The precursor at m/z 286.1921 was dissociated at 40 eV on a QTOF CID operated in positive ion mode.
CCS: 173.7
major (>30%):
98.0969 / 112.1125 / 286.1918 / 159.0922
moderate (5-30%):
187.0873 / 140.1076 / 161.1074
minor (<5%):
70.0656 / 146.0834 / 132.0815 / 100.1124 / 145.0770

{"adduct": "[M+H]+", "formula": "C17H23N3O", "smiles": "C1CC(C)CCN1C(=O)Cn1cnc2cc(C)c(C)cc21"}
